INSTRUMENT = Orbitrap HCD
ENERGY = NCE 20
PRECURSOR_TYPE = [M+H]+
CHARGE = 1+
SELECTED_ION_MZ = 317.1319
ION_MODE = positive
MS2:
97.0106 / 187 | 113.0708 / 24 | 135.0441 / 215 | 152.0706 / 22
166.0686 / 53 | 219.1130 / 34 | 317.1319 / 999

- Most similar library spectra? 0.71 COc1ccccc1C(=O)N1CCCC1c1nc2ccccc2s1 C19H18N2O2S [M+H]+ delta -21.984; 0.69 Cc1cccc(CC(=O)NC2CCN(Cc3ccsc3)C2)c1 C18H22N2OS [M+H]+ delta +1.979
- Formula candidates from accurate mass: C17H20N2O2S (+0.2 ppm), C15H14F2N6 (-0.6 ppm), C15H22FO4P (+2.1 ppm), C12H23F3N2S2 (-2.7 ppm); 26 CHNOPSFCl formulas within 5 ppm
- What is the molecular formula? C17H20N2O2S
- Which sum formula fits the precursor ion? C17H21N2O2S+
- What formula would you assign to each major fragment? 166.0686 C9H12NS+, 135.0441 C8H7O2+, 97.0106 C5H5S+
- What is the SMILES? COc1ccc(C(=O)NC2CCN(Cc3ccsc3)C2)cc1
